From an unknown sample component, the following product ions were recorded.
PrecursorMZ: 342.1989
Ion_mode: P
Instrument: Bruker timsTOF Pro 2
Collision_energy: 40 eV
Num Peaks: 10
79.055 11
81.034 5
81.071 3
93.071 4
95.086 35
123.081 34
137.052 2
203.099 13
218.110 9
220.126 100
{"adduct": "[M+H]+", "formula": "C20H24FN3O", "smiles": "[nH]1c(C2CCN(C(=O)C3C4CCCCC43)CC2)nc2c(F)cccc12", "name": "2-(1-{bicyclo[4.1.0]heptane-7-carbonyl}piperidin-4-yl)-4-fluoro-1H-1,3-benzodiazole"}
